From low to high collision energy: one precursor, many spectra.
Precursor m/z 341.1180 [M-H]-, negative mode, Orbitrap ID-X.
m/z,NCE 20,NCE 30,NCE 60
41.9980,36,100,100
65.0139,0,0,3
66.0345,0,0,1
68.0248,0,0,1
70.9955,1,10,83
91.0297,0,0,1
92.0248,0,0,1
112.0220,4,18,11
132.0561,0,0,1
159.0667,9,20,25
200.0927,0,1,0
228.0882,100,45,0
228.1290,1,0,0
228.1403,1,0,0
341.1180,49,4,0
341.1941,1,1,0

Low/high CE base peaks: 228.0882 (C11H10N5O-) / 41.9980 (CNO-).
1. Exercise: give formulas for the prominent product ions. 228.0882 C11H10N5O-; 112.0220 C5H6NS-; 41.9980 CNO-
2. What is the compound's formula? C16H18N6OS
3. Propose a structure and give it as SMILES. n1cnc(NCCNC(=O)c2sc(C)nc2C)cc1-n1cccc1
